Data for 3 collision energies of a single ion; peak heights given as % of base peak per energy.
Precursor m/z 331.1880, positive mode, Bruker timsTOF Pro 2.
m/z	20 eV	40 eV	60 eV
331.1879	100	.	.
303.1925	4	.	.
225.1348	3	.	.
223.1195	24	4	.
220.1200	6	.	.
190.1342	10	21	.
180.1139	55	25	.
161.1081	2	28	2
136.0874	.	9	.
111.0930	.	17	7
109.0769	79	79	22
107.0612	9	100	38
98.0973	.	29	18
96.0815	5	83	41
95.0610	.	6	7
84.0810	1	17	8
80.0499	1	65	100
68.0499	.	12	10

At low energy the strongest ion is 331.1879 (C16H23N6O2+), but at high energy 80.0499 (C5H6N+) outgrows it.
{"adduct": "[M+H]+", "formula": "C16H22N6O2", "name": "1-[(3-methyl-1,2,4-oxadiazol-5-yl)methyl]-3-{[(2-methylpyrimidin-5-yl)methyl]amino}azepan-2-one", "smiles": "Cc1ncc(CNC2CCCCN(Cc3nc(C)no3)C2=O)cn1"}
